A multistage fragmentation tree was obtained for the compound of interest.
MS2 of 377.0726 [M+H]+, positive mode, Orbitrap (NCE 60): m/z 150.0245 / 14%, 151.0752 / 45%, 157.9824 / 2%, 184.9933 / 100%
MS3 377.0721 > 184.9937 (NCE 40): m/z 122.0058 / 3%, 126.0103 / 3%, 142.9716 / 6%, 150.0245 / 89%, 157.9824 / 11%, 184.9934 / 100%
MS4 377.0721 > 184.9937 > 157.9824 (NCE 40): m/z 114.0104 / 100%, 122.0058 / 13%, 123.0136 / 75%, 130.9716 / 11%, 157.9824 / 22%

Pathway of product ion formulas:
C18H18ClN2O3S+ -(C11H12O3)-> C7H6ClN2S+ -(CHN)-> C6H5ClNS+
1. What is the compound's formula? C18H17ClN2O3S
2. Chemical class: Benzene and substituted derivatives / Methoxybenzenes
3. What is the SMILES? COc1ccc(CCC(=O)Nc2nc3ccc(Cl)cc3s2)cc1OC
